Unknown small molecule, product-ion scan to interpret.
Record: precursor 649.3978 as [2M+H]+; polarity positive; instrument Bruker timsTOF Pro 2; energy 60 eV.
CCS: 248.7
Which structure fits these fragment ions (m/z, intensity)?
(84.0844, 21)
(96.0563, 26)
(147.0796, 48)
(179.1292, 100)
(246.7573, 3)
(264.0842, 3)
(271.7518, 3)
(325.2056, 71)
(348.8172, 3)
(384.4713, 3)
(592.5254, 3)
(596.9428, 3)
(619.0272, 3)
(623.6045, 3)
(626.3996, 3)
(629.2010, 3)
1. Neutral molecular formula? C19H24N4O
2. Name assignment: 4-phenyl-1-{4-[(pyridazin-3-yl)amino]piperidin-1-yl}butan-1-one
3. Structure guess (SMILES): O=C(CCCc1ccccc1)N1CCC(Nc2cccnn2)CC1
